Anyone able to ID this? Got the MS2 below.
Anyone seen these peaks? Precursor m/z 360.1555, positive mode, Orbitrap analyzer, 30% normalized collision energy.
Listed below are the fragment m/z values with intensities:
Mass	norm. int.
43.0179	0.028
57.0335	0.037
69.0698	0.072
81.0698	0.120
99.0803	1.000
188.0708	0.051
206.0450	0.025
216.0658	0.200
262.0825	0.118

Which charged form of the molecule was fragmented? [M+H]+. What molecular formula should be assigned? C18H21N3O5. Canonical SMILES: c1cc(-n2nnc(C(=O)OCC3CCOCC3)c2C)cc2c1OCCO2.
